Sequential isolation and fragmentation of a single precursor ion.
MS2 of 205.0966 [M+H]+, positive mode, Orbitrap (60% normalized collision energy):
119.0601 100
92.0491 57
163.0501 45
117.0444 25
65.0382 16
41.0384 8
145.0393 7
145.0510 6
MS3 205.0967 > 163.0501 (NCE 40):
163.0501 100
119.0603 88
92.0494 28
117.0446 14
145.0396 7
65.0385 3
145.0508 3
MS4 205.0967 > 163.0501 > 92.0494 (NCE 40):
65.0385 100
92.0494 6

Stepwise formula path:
C11H13N2O2+ -(C3H6)-> C8H7N2O2+
{"formula": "C11H12N2O2", "smiles": "CC(C)n1cnc2cc(C(=O)O)ccc21"}
